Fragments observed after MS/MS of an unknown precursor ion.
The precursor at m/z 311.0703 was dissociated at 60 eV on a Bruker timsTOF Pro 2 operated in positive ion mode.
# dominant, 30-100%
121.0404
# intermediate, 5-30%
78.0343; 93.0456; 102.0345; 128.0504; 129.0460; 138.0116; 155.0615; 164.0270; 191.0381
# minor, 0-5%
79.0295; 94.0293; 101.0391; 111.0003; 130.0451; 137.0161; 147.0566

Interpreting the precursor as [M+H]+ gives M = 311.0703 - 1.0073, i.e. 310.0630 Da.
Mass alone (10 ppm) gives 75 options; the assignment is C16H11ClN4O, error +2.9 ppm, RDBE 13.
Candidate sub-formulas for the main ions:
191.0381 C10H8ClN2+, loss of C6H4N2O
121.0404 C6H5N2O+, loss of C10H7ClN2
93.0456 C5H5N2+, loss of C11H7ClN2O
79.0295 C4H3N2+, loss of C12H9ClN2O
78.0343 C5H4N+, loss of C11H8ClN3O
The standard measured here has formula C16H11ClN4O and structure O=C(Nc1cccnc1)c1ccnc(-c2ccc(Cl)cc2)n1.
